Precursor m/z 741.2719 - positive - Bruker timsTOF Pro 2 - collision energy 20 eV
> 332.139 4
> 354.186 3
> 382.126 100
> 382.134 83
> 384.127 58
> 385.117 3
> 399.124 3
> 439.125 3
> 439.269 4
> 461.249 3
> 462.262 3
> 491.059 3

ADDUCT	[2M+Na]+
FORMULA	C19H22ClN3O2
